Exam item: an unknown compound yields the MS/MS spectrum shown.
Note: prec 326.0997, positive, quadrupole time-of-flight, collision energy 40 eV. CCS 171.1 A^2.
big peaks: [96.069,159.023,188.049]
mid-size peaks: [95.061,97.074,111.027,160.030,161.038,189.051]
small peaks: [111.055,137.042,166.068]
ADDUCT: [M+H]+
FORMULA: C14H19N3O2S2
SMILES: CCC1c2ccsc2CCN1S(=O)(=O)c1cnn(C)c1C
NAME: 4-({4-ethyl-4H,5H,6H,7H-thieno[3,2-c]pyridin-5-yl}sulfonyl)-1,5-dimethyl-1H-pyrazole
